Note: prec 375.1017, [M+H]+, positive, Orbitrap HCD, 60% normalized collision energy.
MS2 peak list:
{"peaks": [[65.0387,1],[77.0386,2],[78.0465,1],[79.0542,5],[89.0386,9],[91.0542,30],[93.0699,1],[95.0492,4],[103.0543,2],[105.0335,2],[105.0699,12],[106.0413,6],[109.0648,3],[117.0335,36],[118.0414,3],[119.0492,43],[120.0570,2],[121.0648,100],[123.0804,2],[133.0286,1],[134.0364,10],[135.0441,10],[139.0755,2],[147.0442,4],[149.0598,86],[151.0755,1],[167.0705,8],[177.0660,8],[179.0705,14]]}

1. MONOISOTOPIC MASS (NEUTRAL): 374.0936
2. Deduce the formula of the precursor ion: C18H19N2O5S+
3. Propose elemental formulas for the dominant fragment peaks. 149.0598 C9H9O2+; 121.0648 C8H9O+; 119.0492 C8H7O+; 117.0335 C8H5O+; 91.0542 C7H7+
4. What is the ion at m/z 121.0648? C8H9O+
5. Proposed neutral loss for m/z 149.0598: C9H10N2O3S
6. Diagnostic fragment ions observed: 135.0441 = methylenedioxybenzyl or methoxybenzoyl; 91.0542 = benzyl/tropylium
7. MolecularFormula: C18H18N2O5S
8. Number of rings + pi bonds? 11
9. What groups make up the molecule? ester, methoxy, aniline nitrogen, sulfonamide, benzene ring
10. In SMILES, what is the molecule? COC(=O)c1ccc(OC)c(CN2C=NS(=O)(=O)c3ccc(C)cc32)c1
